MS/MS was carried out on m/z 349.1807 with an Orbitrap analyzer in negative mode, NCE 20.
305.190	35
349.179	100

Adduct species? [M-H]-. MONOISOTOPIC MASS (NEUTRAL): 350.1882. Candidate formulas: C21H28F2S (0.0 ppm), C23H26O3 (-0.6 ppm), C18H27ClN4O (+1.8 ppm), C17H27N4O2P (+2.3 ppm); 20 CHNOPSFCl formulas within 5 ppm. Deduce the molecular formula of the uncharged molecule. C23H26O3. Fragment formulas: 305.190 C22H25O-. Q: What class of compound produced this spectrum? Benzene and substituted derivatives / Benzophenones. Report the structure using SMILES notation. Cc1cc2c(cc1C(=O)c1ccc(C(=O)O)cc1)C(C)(C)CCC2(C)C.
